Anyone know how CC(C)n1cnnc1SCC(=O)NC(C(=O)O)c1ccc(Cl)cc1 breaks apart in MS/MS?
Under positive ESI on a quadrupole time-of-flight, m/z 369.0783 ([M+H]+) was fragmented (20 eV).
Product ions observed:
# Ion m/z	I(rel) %
114.013	3
140.027	8
142.007	21
159.034	2
169.005	3
184.054	100
186.032	3
281.027	2
327.032	11
369.079	40
